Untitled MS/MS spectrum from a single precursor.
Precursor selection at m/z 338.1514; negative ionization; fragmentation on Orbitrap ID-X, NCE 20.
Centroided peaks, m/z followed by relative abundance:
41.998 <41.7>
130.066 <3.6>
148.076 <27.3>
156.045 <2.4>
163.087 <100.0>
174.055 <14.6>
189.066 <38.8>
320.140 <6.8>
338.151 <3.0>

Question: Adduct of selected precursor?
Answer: [M-H]-
Question: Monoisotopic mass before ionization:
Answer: 339.1583
Question: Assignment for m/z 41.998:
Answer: CNO-
Question: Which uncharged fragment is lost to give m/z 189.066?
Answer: C9H11NO
Question: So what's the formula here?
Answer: C19H21N3O3
Question: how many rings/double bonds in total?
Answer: 11
Question: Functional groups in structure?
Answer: amide; alcohol; urea; benzene ring
Question: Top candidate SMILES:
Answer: O=C(NCCNC(=O)c1ccccc1)NC1c2ccccc2CC1O
